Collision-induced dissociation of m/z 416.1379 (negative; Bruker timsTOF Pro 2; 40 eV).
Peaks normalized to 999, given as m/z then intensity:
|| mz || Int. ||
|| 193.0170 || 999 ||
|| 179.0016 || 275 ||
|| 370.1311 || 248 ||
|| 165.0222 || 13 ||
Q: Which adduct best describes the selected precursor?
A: [M+HCOO]-
Q: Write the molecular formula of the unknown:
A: C20H22ClN3O2
Q: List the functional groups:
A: amide, benzene ring, pyrimidine, aryl chloride
Q: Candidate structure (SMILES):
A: O=C(Cn1cnc2ccc(Cl)cc2c1=O)NC12CC3CC(CC(C3)C1)C2
Q: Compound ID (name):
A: N-(adamantan-1-yl)-2-(6-chloro-4-oxo-3,4-dihydroquinazolin-3-yl)acetamide
